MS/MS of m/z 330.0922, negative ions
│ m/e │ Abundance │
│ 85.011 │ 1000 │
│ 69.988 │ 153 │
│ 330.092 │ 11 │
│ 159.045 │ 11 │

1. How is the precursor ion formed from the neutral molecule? [M-H]-
2. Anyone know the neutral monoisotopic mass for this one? 331.0991
3. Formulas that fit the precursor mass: C8H19ClFN7O2S (+0.4 ppm), C16H17N3O3S (+1.3 ppm), C13H18ClF4NO2 (+9.8 ppm); 66 CHNOPSFCl formulas within 10 ppm
4. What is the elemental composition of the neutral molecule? C16H17N3O3S
5. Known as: 4-ethyl-N-[1-(7-methoxy-1-benzofuran-2-yl)ethyl]-1,2,3-thiadiazole-5-carboxamide
6. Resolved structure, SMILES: CCc1nnsc1C(=O)NC(C)c1cc2cccc(OC)c2o1
7. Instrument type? Bruker timsTOF Pro 2
8. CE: stepped 20/40/60 eV
9. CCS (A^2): 181.3
